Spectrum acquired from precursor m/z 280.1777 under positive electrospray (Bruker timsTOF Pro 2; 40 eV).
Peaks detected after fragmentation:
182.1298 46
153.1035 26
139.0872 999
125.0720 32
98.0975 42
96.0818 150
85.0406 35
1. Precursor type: [M+H]+
2. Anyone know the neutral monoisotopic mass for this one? 279.1695
3. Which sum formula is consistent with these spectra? C13H21N5O2
4. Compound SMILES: CCc1noc(CN2CCC(N3CCNC3=O)CC2)n1
